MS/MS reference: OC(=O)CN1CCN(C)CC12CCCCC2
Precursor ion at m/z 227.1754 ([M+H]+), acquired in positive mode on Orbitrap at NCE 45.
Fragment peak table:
44.0495 : 12% = C2H6N+; 55.0542 : 4% = C4H7+; 56.0494 : 100% = C3H6N+; 58.0651 : 50% = C3H8N+; 67.0541 : 17% = C5H7+; 93.0698 : 6% = C7H9+; 95.0854 : 81% = C7H11+; 102.0549 : 51% = C4H8NO2+;
124.1121 : 6% = C8H14N+; 126.1276 : 79% = C8H16N+; 152.1434 : 45% = C10H18N+; 227.1755 : 5% = C12H23N2O2+
